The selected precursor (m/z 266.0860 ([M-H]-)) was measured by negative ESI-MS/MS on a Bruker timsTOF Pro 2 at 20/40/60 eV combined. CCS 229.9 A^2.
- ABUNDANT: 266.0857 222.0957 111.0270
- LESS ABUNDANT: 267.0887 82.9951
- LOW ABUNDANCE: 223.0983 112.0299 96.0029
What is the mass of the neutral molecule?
267.0929
Give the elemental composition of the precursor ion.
C13H16NO3S-
Can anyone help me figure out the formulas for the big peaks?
222.0957 C12H16NOS-; 111.0270 C6H7S-; 96.0029 C5H4S-; 82.9951 C4H3S-
Which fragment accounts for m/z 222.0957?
C12H16NOS-
Which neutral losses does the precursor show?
CO2 (carbon dioxide) to 222.0957
Which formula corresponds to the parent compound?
C13H17NO3S
Total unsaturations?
6
Substructures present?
carboxylic acid; amide; pyrrolidine; thiophene
Known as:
1-(3-ethylthiophene-2-carbonyl)-3-methylpyrrolidine-3-carboxylic acid
Proposed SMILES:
CCc1ccsc1C(=O)N1CCC(C)(C(=O)O)C1
